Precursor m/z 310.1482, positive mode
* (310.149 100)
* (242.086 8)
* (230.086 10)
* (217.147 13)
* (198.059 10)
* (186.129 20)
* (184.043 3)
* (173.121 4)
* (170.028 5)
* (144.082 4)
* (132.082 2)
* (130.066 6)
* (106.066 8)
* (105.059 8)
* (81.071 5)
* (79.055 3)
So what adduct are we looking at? [M+H]+
Based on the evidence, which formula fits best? C16H23NO3S
What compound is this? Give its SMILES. c1(S(=O)(=O)CC)ccc(N2CCOC3(CCCC3)C2)cc1
MS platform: Bruker timsTOF Pro 2
Collision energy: 20/40/60 eV combined
Collision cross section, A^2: 178.9
